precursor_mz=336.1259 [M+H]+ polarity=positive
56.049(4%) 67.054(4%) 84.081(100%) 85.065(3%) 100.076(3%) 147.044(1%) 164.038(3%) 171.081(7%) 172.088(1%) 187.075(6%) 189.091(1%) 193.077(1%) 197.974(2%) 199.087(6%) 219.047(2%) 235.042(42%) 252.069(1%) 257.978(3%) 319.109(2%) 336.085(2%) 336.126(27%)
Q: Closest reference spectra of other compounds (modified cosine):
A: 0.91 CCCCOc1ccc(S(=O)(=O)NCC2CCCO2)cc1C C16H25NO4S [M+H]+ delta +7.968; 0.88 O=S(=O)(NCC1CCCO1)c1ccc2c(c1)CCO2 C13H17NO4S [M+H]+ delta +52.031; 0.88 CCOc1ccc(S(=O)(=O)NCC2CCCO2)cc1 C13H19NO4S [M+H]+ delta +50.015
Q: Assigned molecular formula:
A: C17H21NO4S
Q: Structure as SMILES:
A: CCOc1ccc2cc(S(=O)(=O)NCC3CCCO3)ccc2c1
Q: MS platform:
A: Orbitrap ID-X
Q: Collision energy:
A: NCE 15%
